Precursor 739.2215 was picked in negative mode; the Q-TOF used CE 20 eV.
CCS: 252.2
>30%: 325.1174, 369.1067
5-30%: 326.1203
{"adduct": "[2M-H]-", "neutral_mass": "370.1140", "formula": "C17H17F3N2O4"}
